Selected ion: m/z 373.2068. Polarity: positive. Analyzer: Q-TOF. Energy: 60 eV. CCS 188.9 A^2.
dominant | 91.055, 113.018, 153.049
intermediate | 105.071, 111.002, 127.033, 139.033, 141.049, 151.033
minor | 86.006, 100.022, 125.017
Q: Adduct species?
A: [M+H]+
Q: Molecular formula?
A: C20H28N4OS
Q: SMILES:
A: c1ccccc1C(NC(=O)CN1CCCN(c2nccs2)CC1)C(C)C
Q: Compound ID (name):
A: N-(2-methyl-1-phenylpropyl)-2-[4-(1,3-thiazol-2-yl)-1,4-diazepan-1-yl]acetamide
